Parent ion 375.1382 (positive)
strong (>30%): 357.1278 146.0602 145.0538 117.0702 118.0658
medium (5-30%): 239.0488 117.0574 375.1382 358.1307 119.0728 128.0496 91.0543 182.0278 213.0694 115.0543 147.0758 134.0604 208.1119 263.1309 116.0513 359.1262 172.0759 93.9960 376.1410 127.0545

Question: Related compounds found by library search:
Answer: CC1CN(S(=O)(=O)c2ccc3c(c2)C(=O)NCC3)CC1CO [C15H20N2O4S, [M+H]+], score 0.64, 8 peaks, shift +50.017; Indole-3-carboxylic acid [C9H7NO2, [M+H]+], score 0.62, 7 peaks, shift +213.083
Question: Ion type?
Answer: [M+H]+
Question: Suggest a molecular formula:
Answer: C19H22N2O4S
Question: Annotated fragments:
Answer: 357.1278 C19H21N2O3S+; 146.0602 C9H8NO+; 145.0538 C9H7NO+; 118.0658 C8H8N+; 117.0702 C9H9+
Question: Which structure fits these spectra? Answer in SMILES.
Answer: c1cc(S(=O)(=O)NC)cc2c1N(C(=O)CC(O)Cc1ccccc1)CC2
Question: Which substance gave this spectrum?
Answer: 1-(3-hydroxy-4-phenylbutanoyl)-N-methyl-2,3-dihydro-1H-indole-5-sulfonamide
Question: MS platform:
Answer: Bruker timsTOF Pro 2
Question: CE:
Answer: 20/40/60 eV combined
Question: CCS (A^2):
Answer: 194.0
